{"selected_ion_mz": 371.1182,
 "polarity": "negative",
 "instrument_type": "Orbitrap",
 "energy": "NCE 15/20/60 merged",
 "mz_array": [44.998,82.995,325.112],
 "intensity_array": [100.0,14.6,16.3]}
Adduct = [M+HCOO]-
Formula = C17H18N4OS
Smiles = N#Cc1cccnc1N1CCC(CNC(=O)c2cccs2)CC1
